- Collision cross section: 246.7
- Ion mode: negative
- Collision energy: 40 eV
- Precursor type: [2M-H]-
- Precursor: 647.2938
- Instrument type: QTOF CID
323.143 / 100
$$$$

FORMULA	C16H24N2O3S
FRAGMENTS	323.143 C16H23N2O3S-
RDBE	6
